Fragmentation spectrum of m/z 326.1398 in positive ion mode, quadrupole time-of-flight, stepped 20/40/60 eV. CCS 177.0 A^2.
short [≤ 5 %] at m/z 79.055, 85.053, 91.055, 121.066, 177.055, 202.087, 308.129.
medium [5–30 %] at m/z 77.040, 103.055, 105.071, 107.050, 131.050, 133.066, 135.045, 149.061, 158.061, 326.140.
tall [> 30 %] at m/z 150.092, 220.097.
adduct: [M+H]+
formula: C19H19NO4
smiles: O=C(O)c1ccc(CCC(=O)N2CCOc3ccccc3C2)cc1
name: 4-[3-oxo-3-(2,3,4,5-tetrahydro-1,4-benzoxazepin-4-yl)propyl]benzoic acid
